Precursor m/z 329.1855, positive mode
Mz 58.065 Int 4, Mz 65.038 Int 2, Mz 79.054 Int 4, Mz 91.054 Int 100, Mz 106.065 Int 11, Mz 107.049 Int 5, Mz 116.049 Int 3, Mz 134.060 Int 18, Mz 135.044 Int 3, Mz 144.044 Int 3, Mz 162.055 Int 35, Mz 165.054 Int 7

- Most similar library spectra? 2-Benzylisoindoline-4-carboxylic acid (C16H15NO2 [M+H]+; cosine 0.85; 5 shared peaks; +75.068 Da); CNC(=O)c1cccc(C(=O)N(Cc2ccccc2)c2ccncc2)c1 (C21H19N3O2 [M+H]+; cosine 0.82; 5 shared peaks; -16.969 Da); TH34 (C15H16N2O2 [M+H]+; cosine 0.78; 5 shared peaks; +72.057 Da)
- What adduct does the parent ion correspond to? [M+H]+
- Anyone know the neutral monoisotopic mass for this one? 328.1787
- Formula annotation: C19H24N2O3
- Assigned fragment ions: 165.054 C9H9O3+; 162.055 C9H8NO2+; 134.060 C8H8NO+; 106.065 C7H8N+; 91.054 C7H7+
- Class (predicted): Benzene and substituted derivatives / Benzoic acids and derivatives
- Annotated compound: labetalol
- Proposed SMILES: CC(CCc1ccccc1)NCC(O)c1ccc(O)c(C(N)=O)c1
- Instrument: Orbitrap ID-X
- Which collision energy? NCE 60
